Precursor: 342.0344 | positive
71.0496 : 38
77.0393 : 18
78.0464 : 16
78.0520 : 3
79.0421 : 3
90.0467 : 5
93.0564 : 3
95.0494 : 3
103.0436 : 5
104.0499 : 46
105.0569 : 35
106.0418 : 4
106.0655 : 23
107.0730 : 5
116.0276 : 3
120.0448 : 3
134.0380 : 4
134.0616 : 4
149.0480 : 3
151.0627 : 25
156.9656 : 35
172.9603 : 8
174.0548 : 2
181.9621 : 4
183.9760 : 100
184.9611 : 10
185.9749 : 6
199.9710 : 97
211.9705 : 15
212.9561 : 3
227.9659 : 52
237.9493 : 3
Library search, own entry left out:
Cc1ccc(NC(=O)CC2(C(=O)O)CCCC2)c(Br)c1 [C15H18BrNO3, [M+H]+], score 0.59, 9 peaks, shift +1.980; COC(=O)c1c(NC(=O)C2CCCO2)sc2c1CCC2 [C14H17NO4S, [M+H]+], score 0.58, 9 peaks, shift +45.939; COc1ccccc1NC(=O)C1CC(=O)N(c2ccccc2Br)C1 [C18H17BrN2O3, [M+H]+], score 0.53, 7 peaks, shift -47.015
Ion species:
[M+H]+
Determine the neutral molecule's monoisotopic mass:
341.0263
What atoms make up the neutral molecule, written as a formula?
C14H16BrNO4
Notable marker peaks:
77.0393 = phenyl
Assigned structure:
Cc1cc(Br)c(C(=O)O)cc1NC(=O)CC1CCCO1
Which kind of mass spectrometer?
Bruker timsTOF Pro 2
Energy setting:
60 eV
CCS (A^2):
172.1
